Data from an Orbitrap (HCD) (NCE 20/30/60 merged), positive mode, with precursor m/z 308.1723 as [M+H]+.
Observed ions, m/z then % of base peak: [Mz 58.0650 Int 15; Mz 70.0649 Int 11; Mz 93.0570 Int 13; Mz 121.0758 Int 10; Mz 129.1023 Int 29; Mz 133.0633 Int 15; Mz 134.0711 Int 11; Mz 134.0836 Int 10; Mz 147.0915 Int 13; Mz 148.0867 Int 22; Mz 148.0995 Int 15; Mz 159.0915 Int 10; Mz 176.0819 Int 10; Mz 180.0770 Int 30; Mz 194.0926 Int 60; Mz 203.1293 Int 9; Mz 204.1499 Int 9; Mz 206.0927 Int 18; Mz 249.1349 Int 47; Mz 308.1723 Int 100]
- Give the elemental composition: C14H21N5O3
- Functional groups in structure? amide, tertiary amine, aniline nitrogen, nitro, pyridine
- Give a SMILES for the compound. CNC(=O)CN1CCCN(c2nccc(C)c2[N+](=O)[O-])CC1
